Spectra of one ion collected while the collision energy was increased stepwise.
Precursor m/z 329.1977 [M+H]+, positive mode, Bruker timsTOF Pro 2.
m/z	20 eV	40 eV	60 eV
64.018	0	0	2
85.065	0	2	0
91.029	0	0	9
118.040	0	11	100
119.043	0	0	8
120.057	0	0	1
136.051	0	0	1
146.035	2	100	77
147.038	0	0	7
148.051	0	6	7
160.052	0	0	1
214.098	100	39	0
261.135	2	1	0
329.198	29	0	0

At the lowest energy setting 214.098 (C12H12N3O+) is the base peak; at the highest, 118.040 (C6H4N3+) is.
{"formula": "C18H24N4O2", "name": "1-cyclopentyl-N-methyl-N-[(1s,3s)-3-methoxycyclobutyl]-1H-pyrazolo[3,4-b]pyridine-5-carboxamide", "smiles": "COC1CC(N(C)C(=O)c2cnc3c(cnn3C3CCCC3)c2)C1"}
